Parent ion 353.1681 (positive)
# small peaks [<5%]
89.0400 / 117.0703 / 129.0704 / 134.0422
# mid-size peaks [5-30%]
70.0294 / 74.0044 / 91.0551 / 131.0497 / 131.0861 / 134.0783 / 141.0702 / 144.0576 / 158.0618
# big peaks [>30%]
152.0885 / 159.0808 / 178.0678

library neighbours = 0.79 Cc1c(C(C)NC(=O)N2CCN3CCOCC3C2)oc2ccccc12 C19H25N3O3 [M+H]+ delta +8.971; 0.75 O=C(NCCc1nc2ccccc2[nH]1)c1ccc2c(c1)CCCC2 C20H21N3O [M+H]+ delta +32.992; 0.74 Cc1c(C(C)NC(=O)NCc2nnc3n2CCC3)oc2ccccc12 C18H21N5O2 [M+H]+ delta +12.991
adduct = [M+H]+
formula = C18H22F2N2O3
rdbe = 8
smiles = Cc1oc2ccccc2c1CCNC(=O)N1CCOC(C)(C(F)F)C1
instrument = Bruker timsTOF Pro 2
collision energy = 40 eV
ccs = 174.9
